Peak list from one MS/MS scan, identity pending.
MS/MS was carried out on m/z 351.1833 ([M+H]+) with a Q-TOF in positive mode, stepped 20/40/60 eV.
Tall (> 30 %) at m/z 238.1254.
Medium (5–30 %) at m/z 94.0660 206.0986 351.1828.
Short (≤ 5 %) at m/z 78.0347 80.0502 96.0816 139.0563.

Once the [M+H]+ adduct is accounted for, M = 351.1833 - 1.0073 = 350.1760 Da.
The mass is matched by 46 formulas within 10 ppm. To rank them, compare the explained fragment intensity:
C14H24F2N4O4 -1.5 ppm, 100%
C17H23FN4O3 +1.7 ppm, 100%
C15H25F3N4S +2.3 ppm, 100%
C13H22N10S +3.0 ppm, 100%
C17H26N4O2S -4.6 ppm, 100%
Coverage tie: C17H23FN4O3 and C13H22N10S. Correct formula C17H23FN4O3, mass error +1.7 ppm, RDBE 8.
Fragments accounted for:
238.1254 C13H17FNO2+, loss of C4H7N3O
206.0986 C12H13FNO+, loss of C5H11N3O2
96.0816 C6H10N+, loss of C11H14FN3O3
Interpreted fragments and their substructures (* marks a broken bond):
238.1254 *C1CC(OC)CN1CCOc1ccc(F)cc1
206.0986 *C1CC(*)N(CCOc2ccc(F)cc2)C1
Match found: C17H23FN4O3 / CCn1c(C2CC(OC)CN2CCOc2ccc(F)cc2)n[nH]c1=O
